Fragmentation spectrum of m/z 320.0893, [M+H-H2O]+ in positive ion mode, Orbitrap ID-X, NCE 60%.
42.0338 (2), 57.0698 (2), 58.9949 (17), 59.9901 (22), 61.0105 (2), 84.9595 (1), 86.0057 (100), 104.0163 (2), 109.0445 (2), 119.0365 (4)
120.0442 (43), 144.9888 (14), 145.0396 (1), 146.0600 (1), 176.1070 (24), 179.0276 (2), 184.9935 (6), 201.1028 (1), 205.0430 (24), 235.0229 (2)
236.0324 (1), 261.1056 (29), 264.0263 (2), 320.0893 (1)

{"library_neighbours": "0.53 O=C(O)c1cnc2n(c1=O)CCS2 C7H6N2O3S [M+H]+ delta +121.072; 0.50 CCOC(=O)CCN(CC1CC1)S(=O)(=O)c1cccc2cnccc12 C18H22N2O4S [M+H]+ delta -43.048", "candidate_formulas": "C14H19Cl2F2N3 (+0.5 ppm), C15H19N3O2S2 (+2.1 ppm), C14H16ClN5O3 (-4.7 ppm); 44 CHNOPSFCl formulas within 5 ppm", "formula": "C15H19N3O2S2", "precursor_ion": "C15H18N3OS2+", "fragments": "176.1070 C11H14NO+, 120.0442 C7H6NO+, 86.0057 C3H4NS+", "smiles": "CCCCOc1cccc(C(=O)NC(=S)NC2=NCCS2)c1"}
